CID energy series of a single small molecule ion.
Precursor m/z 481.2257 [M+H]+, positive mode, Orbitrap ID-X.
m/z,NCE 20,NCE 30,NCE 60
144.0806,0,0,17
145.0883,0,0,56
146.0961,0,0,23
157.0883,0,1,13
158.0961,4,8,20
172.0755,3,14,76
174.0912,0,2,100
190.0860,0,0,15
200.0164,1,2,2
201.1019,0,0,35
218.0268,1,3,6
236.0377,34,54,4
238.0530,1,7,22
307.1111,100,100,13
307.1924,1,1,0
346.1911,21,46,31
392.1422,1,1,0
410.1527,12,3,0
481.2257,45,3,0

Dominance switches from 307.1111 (C15H19N2O3S+) to 174.0912 (C11H12NO+) across the collision energy range.
FRAGMENTS: 410.1527 C22H24N3O3S+; 346.1911 C22H24N3O+; 307.1111 C15H19N2O3S+; 238.0530 C11H12NO3S+; 236.0377 C11H10NO3S+; 201.1019 C12H13N2O+; 174.0912 C11H12NO+; 172.0755 C11H10NO+
FORMULA: C26H32N4O3S
SMILES: Cc1ccc2[nH]cc(CCNC(=O)c3ccc(N4CCCC4)c(S(=O)(=O)N4CCCC4)c3)c2c1
NAME: N-[2-(5-METHYL-1H-INDOL-3-YL)ETHYL]-4-(PYRROLIDIN-1-YL)-3-(PYRROLIDINE-1-SULFONYL)BENZAMIDE
